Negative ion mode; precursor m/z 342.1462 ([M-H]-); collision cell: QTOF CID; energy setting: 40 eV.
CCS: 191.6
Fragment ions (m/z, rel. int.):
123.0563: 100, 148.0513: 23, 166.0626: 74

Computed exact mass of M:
343.1532
Deduce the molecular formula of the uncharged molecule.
C18H21N3O4
Annotate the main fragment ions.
166.0626 C7H8N3O2-; 148.0513 C7H6N3O-; 123.0563 C6H7N2O-
Best-matching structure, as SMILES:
CCC(CNC(=O)c1c(C)c(C)n[nH]c1=O)(C(=O)O)c1ccccc1
